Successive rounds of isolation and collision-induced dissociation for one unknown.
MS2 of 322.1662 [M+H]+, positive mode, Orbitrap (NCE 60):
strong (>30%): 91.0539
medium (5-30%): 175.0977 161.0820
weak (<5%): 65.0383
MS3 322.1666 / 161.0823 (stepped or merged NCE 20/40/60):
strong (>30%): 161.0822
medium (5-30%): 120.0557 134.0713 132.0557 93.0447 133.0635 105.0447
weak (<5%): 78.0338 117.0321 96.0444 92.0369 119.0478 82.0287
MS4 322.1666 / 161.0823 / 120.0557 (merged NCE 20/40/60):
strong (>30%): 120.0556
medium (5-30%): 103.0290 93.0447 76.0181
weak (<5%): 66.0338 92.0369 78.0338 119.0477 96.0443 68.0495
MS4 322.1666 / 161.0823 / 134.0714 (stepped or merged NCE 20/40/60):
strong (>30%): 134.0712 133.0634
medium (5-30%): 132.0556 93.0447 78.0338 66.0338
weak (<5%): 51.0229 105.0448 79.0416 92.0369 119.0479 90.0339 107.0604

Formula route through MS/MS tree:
C18H20N5O+, minus C10H11NO gives C8H9N4+, minus C2H3N gives C6H6N3+
C18H20N5O+, minus C10H11NO gives C8H9N4+, minus CHN gives C7H8N3+
formula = C18H19N5O
smiles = c1cnc2c(c1)nc(N1CCN(Cc3ccccc3)C(=O)C1)n2C
